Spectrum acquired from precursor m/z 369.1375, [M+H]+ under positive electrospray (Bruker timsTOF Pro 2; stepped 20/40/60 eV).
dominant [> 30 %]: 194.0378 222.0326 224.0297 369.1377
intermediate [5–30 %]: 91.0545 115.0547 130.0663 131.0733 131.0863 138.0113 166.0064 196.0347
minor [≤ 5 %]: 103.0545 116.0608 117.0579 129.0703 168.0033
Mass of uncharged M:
368.1292
Candidate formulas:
C19H26ClO3P (-1.6 ppm), C21H21ClN2O2 (+2.9 ppm), C15H23ClF2N2O4 (-3.3 ppm), C12H25N4O5PS (+5.2 ppm), C19H25FO2S2 (+6.0 ppm); 101 CHNOPSFCl formulas within 10 ppm
Anyone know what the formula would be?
C21H21ClN2O2
What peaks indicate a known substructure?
91.0545 = benzyl/tropylium
Suggested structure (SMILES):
O=C(c1cc(N2CCCC2=O)ccc1Cl)N1CCC(c2ccccc2)C1
